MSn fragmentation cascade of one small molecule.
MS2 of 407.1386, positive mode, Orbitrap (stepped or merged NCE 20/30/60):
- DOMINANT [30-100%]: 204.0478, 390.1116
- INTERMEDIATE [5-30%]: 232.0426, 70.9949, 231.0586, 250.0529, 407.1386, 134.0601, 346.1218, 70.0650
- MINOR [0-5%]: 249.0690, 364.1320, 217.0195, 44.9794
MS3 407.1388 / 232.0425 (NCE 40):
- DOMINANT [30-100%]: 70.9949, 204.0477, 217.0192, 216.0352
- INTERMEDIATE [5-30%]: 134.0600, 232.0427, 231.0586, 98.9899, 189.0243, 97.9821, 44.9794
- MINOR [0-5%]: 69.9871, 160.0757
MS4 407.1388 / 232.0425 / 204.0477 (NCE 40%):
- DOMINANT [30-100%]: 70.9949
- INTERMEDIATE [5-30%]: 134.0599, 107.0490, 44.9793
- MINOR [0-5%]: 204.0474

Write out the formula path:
C18H23N4O5S+, minus C6H13N3O3 gives C12H10NO2S+, minus CO gives C11H10NOS+
- The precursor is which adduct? [M+H]+
- Formula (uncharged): C18H22N4O5S
- Canonical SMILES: COc1ccccc1-c1nc(CC(=O)NC(CCCNC(N)=O)C(=O)O)cs1
